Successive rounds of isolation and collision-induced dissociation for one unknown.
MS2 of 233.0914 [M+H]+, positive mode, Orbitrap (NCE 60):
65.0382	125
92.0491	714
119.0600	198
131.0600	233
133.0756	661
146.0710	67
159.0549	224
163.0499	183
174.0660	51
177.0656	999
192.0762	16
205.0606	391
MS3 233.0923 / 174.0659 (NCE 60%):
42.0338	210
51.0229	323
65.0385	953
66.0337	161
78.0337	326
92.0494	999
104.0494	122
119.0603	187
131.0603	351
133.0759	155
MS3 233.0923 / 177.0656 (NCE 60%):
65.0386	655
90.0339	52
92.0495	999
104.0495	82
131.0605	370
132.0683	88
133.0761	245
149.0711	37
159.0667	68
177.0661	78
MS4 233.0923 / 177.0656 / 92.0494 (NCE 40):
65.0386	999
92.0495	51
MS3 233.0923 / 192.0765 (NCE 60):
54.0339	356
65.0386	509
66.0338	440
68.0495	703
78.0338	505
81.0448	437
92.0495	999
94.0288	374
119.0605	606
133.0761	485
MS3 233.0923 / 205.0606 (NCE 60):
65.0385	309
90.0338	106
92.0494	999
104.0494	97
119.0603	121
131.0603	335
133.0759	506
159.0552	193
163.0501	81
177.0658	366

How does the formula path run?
C12H13N2O3+, minus C3H4O gives C9H9N2O2+
C12H13N2O3+, minus C2H4 gives C10H9N2O3+
Q: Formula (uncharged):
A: C12H12N2O3
Q: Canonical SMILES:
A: CCn1c(=O)c(C)nc2cc(C(=O)O)ccc21
